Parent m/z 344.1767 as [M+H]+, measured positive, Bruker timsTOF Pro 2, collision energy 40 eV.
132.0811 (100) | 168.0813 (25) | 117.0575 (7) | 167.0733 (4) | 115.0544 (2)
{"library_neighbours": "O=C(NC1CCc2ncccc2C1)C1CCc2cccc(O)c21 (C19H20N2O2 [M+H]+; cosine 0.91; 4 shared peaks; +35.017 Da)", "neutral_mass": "343.1685", "formula": "C22H21N3O", "fragments": "168.0813 C12H10N+; 167.0733 C12H9N+; 132.0811 C9H10N+; 117.0575 C8H7N+", "smiles": "O=C(CN1CCc2ccccc21)NC(c1ccccc1)c1ccccn1"}
